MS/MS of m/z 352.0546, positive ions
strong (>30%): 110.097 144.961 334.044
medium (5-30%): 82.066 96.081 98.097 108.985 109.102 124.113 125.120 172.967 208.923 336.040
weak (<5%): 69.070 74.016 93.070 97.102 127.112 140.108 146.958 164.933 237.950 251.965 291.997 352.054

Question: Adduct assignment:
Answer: [M+H]+
Question: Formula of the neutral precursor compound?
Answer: C14H19Cl2NO3S
Question: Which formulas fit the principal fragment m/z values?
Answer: 334.044 C14H18Cl2NO2S+, 208.923 C6H3Cl2O2S+, 144.961 C6H3Cl2+, 125.120 C8H15N+, 124.113 C8H14N+, 110.097 C7H12N+, 108.985 C6H2Cl+, 98.097 C6H12N+
Question: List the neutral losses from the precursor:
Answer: H2O (water) to 334.044
Question: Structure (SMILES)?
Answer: CC1CCN(S(=O)(=O)c2cccc(Cl)c2Cl)C(C(C)O)C1
Question: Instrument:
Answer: Bruker timsTOF Pro 2
Question: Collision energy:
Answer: 20/40/60 eV combined
Question: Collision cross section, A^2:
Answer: 168.9
